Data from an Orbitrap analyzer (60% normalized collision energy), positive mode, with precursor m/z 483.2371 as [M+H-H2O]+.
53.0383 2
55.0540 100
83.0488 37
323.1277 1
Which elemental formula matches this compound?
C28H36O8
What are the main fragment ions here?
83.0488 C5H7O+; 55.0540 C4H7+
What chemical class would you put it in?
Phenylpropanoids and polyketides / Tannins
NPClassifier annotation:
Shikimates and Phenylpropanoids; Lignans; Dibenzocyclooctadienes lignans
Write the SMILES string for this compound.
CC=C(C)C(=O)Oc1c(OC)c(OC)cc2c1-c1c(cc(OC)c(OC)c1OC)CC(C)(O)C(C)C2
